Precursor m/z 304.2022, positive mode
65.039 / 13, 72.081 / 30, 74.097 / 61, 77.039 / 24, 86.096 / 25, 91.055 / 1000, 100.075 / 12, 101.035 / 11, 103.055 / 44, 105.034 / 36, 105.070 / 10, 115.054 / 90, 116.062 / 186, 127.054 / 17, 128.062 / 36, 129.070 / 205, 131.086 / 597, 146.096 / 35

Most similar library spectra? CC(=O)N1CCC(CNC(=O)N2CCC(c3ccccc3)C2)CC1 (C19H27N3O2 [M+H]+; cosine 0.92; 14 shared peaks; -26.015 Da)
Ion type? [M+H]+
Formulas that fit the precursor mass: C17H25N3O2 (+0.8 ppm), C15H30NO3P (-4.6 ppm), C10H22FN9O (+5.9 ppm), C15H24F3N3 (+8.9 ppm); 10 CHNOPSFCl formulas within 10 ppm
Which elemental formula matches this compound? C17H25N3O2
Product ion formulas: 131.086 C10H11+, 129.070 C10H9+, 91.055 C7H7+
Are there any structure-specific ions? 91.055 = benzyl/tropylium; 77.039 = phenyl
Q: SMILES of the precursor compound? CCN(CC)C(=O)CNC(=O)N1CCC(c2ccccc2)C1
Substance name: N,N-diethyl-2-[(3-phenylpyrrolidine-1-carbonyl)amino]acetamide
Instrument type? Bruker timsTOF Pro 2
Which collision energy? 60 eV
Collision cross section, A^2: 179.8
